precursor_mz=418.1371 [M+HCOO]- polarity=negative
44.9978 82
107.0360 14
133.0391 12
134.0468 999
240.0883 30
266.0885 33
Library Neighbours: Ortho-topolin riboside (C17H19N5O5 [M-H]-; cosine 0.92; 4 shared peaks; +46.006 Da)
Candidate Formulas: C16H27Cl2F2NO2 (+0.6 ppm), C17H19N5O5 (+0.7 ppm), C14H23ClF3N3O3 (+2.4 ppm), C20H24ClN3S (+2.5 ppm); 44 CHNOPSFCl formulas within 5 ppm
Formula: C17H19N5O5
Diagnostic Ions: 134.0468 = deprotonated adenine
Rdbe: 11
Np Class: Carbohydrates > Nucleosides > Purine nucleos(t)ides
Name: N6-(4-Hydroxybenzyl)-adenosine
Smiles: OCC1OC(n2cnc3c(NCc4ccc(O)cc4)ncnc32)C(O)C1O
Reported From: Solanum lycopersicum, Gastrodia elata
Instrument: Orbitrap ID-X
Collision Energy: NCE 60%
